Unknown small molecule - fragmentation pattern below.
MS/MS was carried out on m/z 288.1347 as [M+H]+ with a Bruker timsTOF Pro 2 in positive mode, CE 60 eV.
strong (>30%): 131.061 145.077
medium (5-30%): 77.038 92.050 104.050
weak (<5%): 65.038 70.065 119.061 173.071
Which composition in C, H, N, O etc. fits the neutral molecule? C15H17N3O3
Identify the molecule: (2R)-1-[3-(1H-1,3-benzodiazol-2-yl)propanoyl]pyrrolidine-2-carboxylic acid
Canonical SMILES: O=C(O)C1CCCN1C(=O)CCc1nc2ccccc2[nH]1
